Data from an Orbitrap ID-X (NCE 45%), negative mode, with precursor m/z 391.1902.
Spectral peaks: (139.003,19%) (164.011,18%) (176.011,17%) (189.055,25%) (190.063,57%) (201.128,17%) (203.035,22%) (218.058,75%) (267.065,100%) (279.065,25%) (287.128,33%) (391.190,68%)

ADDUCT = [M-H]-
FORMULA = C25H28O4
CLASS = Flavans
NP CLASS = Shikimates and Phenylpropanoids > Flavonoids > Flavanones
GROUPS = ketone; phenol; benzene ring; prenyl
SMILES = CC(C)=CCCC(C)=CCc1c(O)cc(O)c2c1OC(c1ccccc1)CC2=O
NAME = 8-[(2E)-3,7-dimethylocta-2,6-dienyl]-5,7-dihydroxy-2-phenyl-2,3-dihydrochromen-4-one
REPORTED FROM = Helichrysum hyphocephalum, Boesenbergia rotunda
